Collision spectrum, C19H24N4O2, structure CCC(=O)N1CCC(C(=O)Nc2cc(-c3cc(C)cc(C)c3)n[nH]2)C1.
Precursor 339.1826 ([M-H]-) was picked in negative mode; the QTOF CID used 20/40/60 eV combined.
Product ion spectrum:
mz,intensity
186.1035,62
198.1035,4
212.0825,17
266.1297,5
283.1559,30
339.1827,100
Ion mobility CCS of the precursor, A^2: 208.6
